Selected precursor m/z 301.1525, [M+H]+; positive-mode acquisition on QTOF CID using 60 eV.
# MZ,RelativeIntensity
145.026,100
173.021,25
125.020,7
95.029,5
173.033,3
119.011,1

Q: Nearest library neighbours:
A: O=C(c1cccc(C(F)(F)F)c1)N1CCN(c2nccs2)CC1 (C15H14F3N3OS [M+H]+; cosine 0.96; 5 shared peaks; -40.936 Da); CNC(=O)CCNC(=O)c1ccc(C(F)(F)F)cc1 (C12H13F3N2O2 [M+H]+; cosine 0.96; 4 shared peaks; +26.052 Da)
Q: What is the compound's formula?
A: C15H19F3N2O
Q: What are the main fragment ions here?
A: 173.021 C8H4F3O+, 145.026 C7H4F3+, 125.020 C7H3F2+, 95.029 C6H4F+
Q: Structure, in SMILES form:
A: CC(N)C1CCN(C(=O)c2ccc(F)c(C(F)F)c2)CC1
